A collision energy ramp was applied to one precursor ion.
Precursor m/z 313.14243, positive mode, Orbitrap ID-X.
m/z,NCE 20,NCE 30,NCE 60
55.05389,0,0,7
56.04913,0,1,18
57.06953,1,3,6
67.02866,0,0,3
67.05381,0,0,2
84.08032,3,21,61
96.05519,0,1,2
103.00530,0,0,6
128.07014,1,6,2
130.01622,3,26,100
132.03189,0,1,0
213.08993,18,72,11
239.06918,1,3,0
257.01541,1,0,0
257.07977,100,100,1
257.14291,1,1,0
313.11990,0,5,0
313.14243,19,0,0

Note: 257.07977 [C10H14ClN4O2+] is the top peak at low CE, replaced by 130.01622 [C4H5ClN3+] once the energy is high.
What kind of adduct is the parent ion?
[M+H]+
Give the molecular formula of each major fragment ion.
257.07977 C10H14ClN4O2+, 213.08993 C9H14ClN4+, 130.01622 C4H5ClN3+, 84.08032 C5H10N+, 56.04913 C3H6N+
State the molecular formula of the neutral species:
C14H21ClN4O2
What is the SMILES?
c1c(Cl)ncnc1NC1CCN(C(=O)OC(C)(C)C)CC1
